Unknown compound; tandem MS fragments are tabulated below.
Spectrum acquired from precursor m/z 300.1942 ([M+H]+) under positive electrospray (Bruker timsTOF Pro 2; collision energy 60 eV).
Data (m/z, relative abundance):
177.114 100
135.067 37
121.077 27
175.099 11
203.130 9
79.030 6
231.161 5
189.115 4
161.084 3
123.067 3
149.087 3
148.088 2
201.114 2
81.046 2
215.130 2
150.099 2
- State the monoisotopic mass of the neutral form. 299.1858
- Ion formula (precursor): C15H22N7+
- Assign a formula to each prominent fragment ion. 203.130 C11H15N4+, 177.114 C9H13N4+, 175.099 C9H11N4+, 135.067 C6H7N4+, 121.077 C7H9N2+
- m/z 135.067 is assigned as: C6H7N4+
- Neutral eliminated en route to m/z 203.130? C4H7N3
- Which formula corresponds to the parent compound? C15H21N7
- Equivalents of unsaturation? 9
- Functional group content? piperidine; pyrrolidine; pyrimidine
- SMILES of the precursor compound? c1nc(N2CCCC2)cc(N2CCC(n3cncn3)CC2)n1
- Which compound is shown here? 4-(pyrrolidin-1-yl)-6-[4-(1H-1,2,4-triazol-1-yl)piperidin-1-yl]pyrimidine
